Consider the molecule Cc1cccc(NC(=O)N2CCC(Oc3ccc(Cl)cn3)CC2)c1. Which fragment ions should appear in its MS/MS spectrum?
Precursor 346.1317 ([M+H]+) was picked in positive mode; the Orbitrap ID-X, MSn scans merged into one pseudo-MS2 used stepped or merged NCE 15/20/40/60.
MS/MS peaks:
LARGE: m/z 91.054 [C7H7+], 146.060 [C9H8NO+], 175.087 [C10H11N2O+], 217.134 [C13H17N2O+]
MEDIUM: m/z 55.054 [C4H7+], 56.049 [C3H6N+], 67.054 [C5H7+], 84.081 [C5H10N+], 110.060 [C6H8NO+], 130.005 [C5H5ClNO+], 161.071 [C9H9N2O+], 239.058 [C11H12ClN2O2+]
